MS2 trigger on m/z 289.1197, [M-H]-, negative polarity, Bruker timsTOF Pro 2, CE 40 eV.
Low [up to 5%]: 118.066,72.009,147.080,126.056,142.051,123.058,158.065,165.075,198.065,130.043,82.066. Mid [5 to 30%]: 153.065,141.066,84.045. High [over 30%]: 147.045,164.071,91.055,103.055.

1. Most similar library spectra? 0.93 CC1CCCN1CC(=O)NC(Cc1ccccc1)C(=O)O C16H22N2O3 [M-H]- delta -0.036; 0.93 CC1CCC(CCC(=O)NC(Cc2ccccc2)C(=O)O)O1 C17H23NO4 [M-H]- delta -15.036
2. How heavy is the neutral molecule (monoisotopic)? 290.1267
3. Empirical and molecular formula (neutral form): C15H18N2O4
4. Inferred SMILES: O=C(CN1CCCC1=O)NC(Cc1ccccc1)C(=O)O
5. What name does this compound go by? (2R)-2-[2-(2-oxopyrrolidin-1-yl)acetamido]-3-phenylpropanoic acid
